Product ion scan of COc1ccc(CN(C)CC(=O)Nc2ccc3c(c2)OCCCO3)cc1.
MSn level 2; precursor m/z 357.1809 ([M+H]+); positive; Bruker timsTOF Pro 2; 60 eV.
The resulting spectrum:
[77.0388, 14]
[78.0464, 10]
[91.0545, 13]
[106.0415, 3]
[121.0653, 100]
